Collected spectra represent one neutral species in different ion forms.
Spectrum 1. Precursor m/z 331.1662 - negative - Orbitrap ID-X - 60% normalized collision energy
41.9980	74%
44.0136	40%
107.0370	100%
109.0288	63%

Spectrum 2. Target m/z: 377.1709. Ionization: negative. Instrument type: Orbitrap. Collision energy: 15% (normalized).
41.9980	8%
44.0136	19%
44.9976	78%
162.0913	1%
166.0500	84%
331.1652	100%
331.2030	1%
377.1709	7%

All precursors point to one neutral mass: 332.1735 from 331.1662 as [M-H]-; 332.1727 from 377.1709 as [M+HCOO]-.
FORMULA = C18H24N2O4
FRAGMENTS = from the [M-H]- precursor, 107.0370 C6H5NO-, 44.0136 CH2NO-, 41.9980 CNO-
SMILES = CCCCOc1ccc(NC(=O)NCCC(O)c2ccoc2)cc1
